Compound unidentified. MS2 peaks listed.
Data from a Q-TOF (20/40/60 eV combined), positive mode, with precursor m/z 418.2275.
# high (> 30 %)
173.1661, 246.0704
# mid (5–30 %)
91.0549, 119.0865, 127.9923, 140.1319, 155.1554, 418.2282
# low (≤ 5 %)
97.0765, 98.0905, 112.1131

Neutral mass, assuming [M+H]+: 418.2275 - 1.0073 = 417.2202 Da.
Mass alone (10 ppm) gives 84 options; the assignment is C21H31N5O2S, error +0.9 ppm, RDBE 9.
Working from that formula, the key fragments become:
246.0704 C12H12N3OS+, loss of C9H20N2O
173.1661 C9H21N2O+, loss of C12H11N3OS
155.1554 C9H19N2+, loss of C12H13N3O2S
140.1319 C8H16N2+, loss of C13H16N3O2S
127.9923 C3H2N3OS+, loss of C18H30N2O
119.0865 C9H11+, loss of C12H21N5O2S
112.1131 C7H14N+, loss of C14H18N4O2S
Annotation: CC1CN(CC(C)(C)O)CCN1C(=O)Nc1nnc(C(C)(C)c2ccccc2)s1, C21H31N5O2S
